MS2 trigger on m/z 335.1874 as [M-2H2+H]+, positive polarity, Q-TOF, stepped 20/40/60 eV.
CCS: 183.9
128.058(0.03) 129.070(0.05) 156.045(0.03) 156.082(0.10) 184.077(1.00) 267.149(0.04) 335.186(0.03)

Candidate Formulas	C20H26N4O (+2.3 ppm), C16H31FO6 (+2.8 ppm), C10H24F2N10O (+3.4 ppm), C16H32ClFN2O2 (-6.5 ppm); 24 CHNOPSFCl formulas within 10 ppm
Formula	C20H26N4O
Rdbe	10
Smiles	C1(C(=O)N2CCN(C)C(c3nccn3C)C2)(c2cccc(C)c2)CC1
Name	1-methyl-2-(1-methyl-1H-imidazol-2-yl)-4-[1-(3-methylphenyl)cyclopropanecarbonyl]piperazine
